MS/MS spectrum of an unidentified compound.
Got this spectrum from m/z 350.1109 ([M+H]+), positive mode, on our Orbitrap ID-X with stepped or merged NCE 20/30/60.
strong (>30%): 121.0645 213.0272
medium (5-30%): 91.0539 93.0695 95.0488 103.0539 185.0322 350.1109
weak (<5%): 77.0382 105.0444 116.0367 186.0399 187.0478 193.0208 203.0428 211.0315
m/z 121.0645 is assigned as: C8H9O+. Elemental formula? C17H14F3N3O2. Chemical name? N-[2-(4-hydroxyphenyl)ethyl]-2-(trifluoromethyl)-1H-benzimidazole-6-carboxamide. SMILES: O=C(NCCc1ccc(O)cc1)c1ccc2nc(C(F)(F)F)[nH]c2c1.
